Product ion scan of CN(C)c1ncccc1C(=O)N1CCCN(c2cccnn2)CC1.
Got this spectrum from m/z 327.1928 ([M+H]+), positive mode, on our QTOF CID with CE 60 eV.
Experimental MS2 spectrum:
Major (30-100%): 78.0340 [C5H4N+],149.0712 [C8H9N2O+],121.0768 [C7H9N2+],94.0652 [C6H8N+],80.0497 [C5H6N+]
Moderate (5-30%): 92.0497 [C6H6N+],122.0608,104.0500 [C7H6N+]
